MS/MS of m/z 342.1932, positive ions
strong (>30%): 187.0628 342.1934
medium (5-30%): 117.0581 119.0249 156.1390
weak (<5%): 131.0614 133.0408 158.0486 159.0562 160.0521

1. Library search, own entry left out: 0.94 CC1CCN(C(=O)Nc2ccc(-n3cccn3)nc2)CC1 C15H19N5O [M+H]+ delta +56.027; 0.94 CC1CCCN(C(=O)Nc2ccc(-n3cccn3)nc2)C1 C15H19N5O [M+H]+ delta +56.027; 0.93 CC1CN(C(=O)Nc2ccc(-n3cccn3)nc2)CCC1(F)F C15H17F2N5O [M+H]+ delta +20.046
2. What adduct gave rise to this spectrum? [M+H]+
3. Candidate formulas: C18H23N5O2 (+2.2 ppm), C13H21F2N9 (-8.4 ppm), C12H28ClN5O4 (+8.6 ppm), C16H22F3N5 (+9.4 ppm); 32 CHNOPSFCl formulas within 10 ppm
4. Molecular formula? C18H23N5O2
5. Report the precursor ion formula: C18H24N5O2+
6. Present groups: urea; pyridine; piperidine; pyrazole
7. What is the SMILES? O=C(Nc1ccc(-n2cccn2)nc1)N1CCCC2(CCOCC2)C1
8. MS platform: Bruker timsTOF Pro 2
9. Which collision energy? stepped 20/40/60 eV
10. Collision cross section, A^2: 187.0
